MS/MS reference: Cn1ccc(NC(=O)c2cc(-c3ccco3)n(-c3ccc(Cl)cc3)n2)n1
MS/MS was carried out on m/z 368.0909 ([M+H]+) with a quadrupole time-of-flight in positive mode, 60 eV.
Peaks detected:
(179.0611, 100) (C12H7N2+)|(208.0634, 24)|(106.0295, 13)|(153.0577, 11)|(154.0593, 9)|(111.0004, 8) (C6H4Cl+)|(207.0575, 7)|(271.0268, 5) (C14H8ClN2O2+)|(150.0114, 5)|(152.0501, 5)|(129.0582, 3)|(188.0266, 3)
